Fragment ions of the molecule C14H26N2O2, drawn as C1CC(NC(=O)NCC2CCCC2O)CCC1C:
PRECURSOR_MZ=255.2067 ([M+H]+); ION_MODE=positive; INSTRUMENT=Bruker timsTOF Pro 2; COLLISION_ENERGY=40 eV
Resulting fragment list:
- 77.040=0.04 = C6H5+
- 79.055=0.24 = C6H7+
- 81.071=1.00 = C6H9+
- 97.102=0.08 = C7H13+
- 98.097=0.76 = C6H12N+
- 116.108=0.19 = C6H14NO+
CCS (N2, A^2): 166.5
